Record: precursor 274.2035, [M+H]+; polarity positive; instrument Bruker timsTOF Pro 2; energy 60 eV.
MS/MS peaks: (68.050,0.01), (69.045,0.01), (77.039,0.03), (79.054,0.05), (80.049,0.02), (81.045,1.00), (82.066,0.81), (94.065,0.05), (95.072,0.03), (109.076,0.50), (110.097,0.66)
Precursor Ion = C15H24N5+
Formula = C15H23N5
Smiles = CCn1ccnc1CN1CCCCC1Cn1cccn1
